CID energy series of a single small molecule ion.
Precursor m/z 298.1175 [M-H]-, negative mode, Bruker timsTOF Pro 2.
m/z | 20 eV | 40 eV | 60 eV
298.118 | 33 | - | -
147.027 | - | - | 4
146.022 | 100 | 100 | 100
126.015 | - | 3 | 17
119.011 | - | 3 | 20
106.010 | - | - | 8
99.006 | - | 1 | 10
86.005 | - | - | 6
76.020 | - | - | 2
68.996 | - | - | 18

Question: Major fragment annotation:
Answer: 146.022 C6H3F3N-; 126.015 C6H2F2N-; 68.996 CF3-
Question: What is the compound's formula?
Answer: C14H16F3N3O
Question: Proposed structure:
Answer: N1CCC2(CC1)CC2NC(=O)c1cnccc1C(F)(F)F
